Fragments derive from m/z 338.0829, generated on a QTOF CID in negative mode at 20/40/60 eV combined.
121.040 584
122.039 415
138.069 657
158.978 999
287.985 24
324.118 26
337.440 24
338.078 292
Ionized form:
[M-H]-
What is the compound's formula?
C16H19Cl2N3O
Compound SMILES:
CC(C)(Cc1ccc(Cl)cc1Cl)NC(=O)CCc1c[nH]cn1
Identify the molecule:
N-[1-(2,4-dichlorophenyl)-2-methylpropan-2-yl]-3-(1H-imidazol-4-yl)propanamide
